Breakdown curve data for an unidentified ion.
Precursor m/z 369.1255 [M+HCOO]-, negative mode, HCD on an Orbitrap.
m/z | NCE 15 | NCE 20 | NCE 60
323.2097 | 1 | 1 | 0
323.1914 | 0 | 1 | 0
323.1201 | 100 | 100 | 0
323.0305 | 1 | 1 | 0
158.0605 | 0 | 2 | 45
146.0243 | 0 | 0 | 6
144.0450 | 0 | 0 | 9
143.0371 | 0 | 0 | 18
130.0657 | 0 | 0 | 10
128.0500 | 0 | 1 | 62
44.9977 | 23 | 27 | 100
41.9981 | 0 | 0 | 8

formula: C19H17FN2O2
smiles: COc1ccc2nccc(C(=O)NCCc3ccc(F)cc3)c2c1
